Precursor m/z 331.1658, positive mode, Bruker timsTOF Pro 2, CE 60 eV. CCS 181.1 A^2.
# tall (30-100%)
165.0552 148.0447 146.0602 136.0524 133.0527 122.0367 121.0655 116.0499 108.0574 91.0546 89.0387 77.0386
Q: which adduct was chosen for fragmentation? [M+H]+
MONOISOTOPIC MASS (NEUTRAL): 330.1580
Precursor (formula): C18H23N2O4+
Propose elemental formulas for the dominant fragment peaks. 136.0524 C8H8O2+, 122.0367 C7H6O2+, 108.0574 C7H8O+, 91.0546 C7H7+, 77.0386 C6H5+
Calculated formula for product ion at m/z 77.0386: C6H5+
Lost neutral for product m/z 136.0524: C10H15N2O2
Identify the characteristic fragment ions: 77.0386 = phenyl
What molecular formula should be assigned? C18H22N2O4
Sum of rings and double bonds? 9
Can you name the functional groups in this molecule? amide; methoxy; benzene ring
Proposed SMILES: COc1ccc(OC)c(-c2cc(C(=O)N(C)C3CCCC3)no2)c1
